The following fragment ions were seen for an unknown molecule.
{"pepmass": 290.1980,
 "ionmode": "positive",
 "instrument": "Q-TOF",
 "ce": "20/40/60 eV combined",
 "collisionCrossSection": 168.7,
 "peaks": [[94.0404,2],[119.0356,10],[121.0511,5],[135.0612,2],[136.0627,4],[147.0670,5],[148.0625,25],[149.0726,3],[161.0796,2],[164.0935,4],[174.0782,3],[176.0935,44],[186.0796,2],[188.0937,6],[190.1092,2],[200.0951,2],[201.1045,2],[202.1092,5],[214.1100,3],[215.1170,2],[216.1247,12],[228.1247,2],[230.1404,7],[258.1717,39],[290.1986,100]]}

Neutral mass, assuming [M+H]+: 290.1980 - 1.0073 = 289.1907 Da.
The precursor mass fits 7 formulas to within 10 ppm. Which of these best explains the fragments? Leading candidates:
C15H23N5O +1.6 ppm, 95%
C13H28N3O2P -4.1 ppm, 96%
C14H28ClN3O -4.7 ppm, 87%
C14H27NO5 +6.2 ppm, 91%
Equal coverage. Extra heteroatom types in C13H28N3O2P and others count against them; C15H23N5O stands (+1.6 ppm, RDBE 7).
Fragment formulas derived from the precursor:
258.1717 C14H20N5+, loss of methanol (CH4O)
230.1404 C12H16N5+, loss of C3H8O
216.1247 C11H14N5+, loss of C4H10O
188.0937 C9H10N5+, loss of C6H14O
176.0935 C8H10N5+, loss of C7H14O
148.0625 C6H6N5+, loss of C9H18O
119.0356 C5H3N4+, loss of C10H21NO
Parts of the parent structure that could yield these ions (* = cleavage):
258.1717 *C1CCN(c2ncnc3c2ncn3CC)CC1(C)C
216.1247 *N(CC(*)(C)C)c1ncnc2c1ncn2CC
119.0356 *c1ncnc2c1ncn2*
Answer: 9-ethyl-6-(4-methoxy-3,3-dimethylpiperidin-1-yl)-9H-purine; C15H23N5O; CCn1cnc2c(N3CCC(OC)C(C)(C)C3)ncnc21
